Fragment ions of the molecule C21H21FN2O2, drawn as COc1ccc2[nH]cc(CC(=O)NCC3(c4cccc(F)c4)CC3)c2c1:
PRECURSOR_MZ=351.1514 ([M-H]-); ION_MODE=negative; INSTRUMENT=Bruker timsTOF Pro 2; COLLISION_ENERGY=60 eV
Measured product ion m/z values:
117.0341(0.07) (C8H5O-);118.0417(0.05);144.0450(1.00) (C9H6NO-)
Ion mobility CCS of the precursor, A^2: 181.0
